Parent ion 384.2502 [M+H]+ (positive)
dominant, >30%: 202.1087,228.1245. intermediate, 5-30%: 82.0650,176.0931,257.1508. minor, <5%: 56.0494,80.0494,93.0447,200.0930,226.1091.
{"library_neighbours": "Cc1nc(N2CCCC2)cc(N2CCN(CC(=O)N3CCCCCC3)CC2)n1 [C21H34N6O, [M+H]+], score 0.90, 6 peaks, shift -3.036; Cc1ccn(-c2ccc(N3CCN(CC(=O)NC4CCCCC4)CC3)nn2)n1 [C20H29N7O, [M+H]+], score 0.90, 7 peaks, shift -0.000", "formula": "C20H29N7O", "smiles": "Cc1nc(N2CCN(CC(=O)N3CCC(C)CC3)CC2)cc(-n2cccn2)n1", "instrument": "Orbitrap ID-X", "collision_energy": "NCE 60%"}
